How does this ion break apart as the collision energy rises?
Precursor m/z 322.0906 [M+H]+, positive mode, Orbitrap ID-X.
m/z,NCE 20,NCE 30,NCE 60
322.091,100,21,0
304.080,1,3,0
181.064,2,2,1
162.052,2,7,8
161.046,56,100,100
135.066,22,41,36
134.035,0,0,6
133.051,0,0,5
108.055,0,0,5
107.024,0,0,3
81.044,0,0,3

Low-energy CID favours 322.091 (C14H11F3N5O+), whereas high-energy CID favours 161.046 (C7H5N4O+).
fragments	161.046 C7H5N4O+; 135.066 C6H7N4+
formula	C14H10F3N5O
smiles	c1(C(F)(F)F)cccc(NC(=O)Nc2cccn3ncnc23)c1
name	3-{[1,2,4]TRIAZOLO[1,5-A]PYRIDIN-8-YL}-1-[3-(TRIFLUOROMETHYL)PHENYL]UREA
